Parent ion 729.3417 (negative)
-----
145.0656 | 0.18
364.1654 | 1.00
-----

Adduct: [2M-H]-
Formula: C21H23N3O3
Groups: amide; phenol; benzene ring; pyridine; pyrrolidine
Smiles: O=C(NC1CCCc2c(O)cccc21)c1cccc(C(=O)N2CCCC2)n1
Instrument: Bruker timsTOF Pro 2
Collision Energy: 60 eV
Ccs: 267.5
